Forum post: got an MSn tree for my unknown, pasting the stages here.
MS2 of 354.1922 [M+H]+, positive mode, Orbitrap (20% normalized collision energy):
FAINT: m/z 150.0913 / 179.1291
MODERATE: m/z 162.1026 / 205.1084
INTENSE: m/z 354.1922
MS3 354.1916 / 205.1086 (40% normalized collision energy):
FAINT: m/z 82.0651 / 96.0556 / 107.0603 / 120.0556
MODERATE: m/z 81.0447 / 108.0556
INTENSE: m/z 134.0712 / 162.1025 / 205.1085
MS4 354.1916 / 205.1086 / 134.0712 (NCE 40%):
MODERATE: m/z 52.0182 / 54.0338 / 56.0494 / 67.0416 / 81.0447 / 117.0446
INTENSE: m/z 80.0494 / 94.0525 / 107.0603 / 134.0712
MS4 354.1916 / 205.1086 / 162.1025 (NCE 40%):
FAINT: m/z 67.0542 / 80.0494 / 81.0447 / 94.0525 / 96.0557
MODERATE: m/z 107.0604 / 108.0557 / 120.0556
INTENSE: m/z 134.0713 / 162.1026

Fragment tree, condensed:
C19H24N5O2+, minus C9H11NO gives C10H13N4O+, minus C3H5NO gives C7H8N3+
C19H24N5O2+, minus C9H11NO gives C10H13N4O+, minus CHNO gives C9H12N3+
{"formula": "C19H23N5O2", "smiles": "c1ccnnc1N1CCCC(NC(=O)C2CCOC2c2cccnc2)C1"}
